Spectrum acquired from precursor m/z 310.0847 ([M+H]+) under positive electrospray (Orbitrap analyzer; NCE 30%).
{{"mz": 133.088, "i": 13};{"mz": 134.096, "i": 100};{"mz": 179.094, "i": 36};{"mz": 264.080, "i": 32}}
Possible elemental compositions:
C8H16ClN7O2S (-0.2 ppm), C7H18Cl2FN5O3 (+1.1 ppm), C11H17F2N3OS2 (-2.2 ppm), C14H16NO5P (+2.6 ppm), C13H15N3O4S (-2.9 ppm); 29 CHNOPSFCl formulas within 5 ppm
Formula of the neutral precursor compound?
C13H15N3O4S
For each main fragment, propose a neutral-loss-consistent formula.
264.080 C12H14N3O2S+; 179.094 C10H13NO2+; 134.096 C9H12N+; 133.088 C9H11N+
Present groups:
carboxylic acid, aniline nitrogen, sulfonamide, benzene ring, imidazole
Tentative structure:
CC(C)(C(=O)O)c1ccc(NS(=O)(=O)c2cnc[nH]2)cc1
